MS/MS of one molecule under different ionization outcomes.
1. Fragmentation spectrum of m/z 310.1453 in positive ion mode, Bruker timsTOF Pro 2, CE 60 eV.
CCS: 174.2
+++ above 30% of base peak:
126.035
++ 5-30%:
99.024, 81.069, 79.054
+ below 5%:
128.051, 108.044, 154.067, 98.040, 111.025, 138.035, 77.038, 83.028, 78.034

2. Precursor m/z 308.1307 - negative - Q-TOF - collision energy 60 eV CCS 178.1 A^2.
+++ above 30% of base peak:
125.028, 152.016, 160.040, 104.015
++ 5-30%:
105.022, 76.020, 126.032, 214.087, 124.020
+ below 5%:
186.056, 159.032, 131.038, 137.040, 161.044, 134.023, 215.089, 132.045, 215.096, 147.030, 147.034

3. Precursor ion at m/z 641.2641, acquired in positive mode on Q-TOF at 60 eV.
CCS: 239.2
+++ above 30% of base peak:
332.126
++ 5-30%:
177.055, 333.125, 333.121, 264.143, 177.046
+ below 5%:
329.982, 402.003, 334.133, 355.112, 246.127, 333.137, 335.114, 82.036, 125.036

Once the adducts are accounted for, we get 309.1380 from 310.1453 as [M+H]+, 309.1380 from 308.1307 as [M-H]-, 309.1374 from 641.2641 as [2M+Na]+.
Q: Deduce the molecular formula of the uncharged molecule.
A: C16H20FNO4
Q: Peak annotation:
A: from the [2M+Na]+ precursor, 332.126 C16H20FNNaO4+
Q: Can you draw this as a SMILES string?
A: C1C(C(=O)O)CCCC1C(=O)Nc1ccc(OCC)cc1F
